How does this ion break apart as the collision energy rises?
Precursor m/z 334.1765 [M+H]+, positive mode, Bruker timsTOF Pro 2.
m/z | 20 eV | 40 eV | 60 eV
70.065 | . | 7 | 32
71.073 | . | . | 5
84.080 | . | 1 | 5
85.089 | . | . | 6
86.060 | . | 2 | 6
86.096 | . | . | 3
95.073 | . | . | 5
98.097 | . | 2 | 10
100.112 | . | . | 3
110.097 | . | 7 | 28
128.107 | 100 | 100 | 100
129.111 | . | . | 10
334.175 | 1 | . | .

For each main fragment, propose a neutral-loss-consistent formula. 128.107 C7H14NO+; 110.097 C7H12N+; 70.065 C4H8N+. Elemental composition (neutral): C17H23N3O4. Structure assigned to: 4-{[3-(3,4-dimethoxyphenyl)-1,2,4-oxadiazol-5-yl]methyl}-2,5-dimethylmorpholine. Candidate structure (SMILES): COc1ccc(-c2noc(CN3CC(C)OCC3C)n2)cc1OC.
